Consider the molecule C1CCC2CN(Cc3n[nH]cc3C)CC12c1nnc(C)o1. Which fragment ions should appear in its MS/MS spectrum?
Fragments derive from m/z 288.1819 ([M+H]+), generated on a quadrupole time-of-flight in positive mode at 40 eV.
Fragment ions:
194.130 82
165.103 40
163.088 3
152.120 8
151.088 22
135.093 6
110.097 11
95.061 100
CCS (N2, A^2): 168.5
